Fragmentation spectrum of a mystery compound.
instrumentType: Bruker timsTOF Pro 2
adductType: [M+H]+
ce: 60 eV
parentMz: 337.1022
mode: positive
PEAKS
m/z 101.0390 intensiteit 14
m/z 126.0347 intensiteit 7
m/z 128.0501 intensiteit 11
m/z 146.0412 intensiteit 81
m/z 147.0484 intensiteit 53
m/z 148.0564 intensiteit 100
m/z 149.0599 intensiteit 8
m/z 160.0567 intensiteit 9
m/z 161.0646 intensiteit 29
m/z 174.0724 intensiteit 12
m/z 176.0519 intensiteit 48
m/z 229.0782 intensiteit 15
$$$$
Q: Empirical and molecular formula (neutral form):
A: C16H17FN2O3S
Q: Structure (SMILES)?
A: CC1(C)CN(C(=O)c2cnc3ccc(F)cc3c2)CCS1(=O)=O
